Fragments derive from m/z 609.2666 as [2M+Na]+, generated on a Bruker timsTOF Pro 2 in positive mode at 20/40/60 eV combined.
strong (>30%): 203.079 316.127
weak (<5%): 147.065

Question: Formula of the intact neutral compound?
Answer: C14H19N3O4
Question: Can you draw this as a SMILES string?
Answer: O=C(O)C1COCCN1C(=O)c1ccn(C2CCCC2)n1
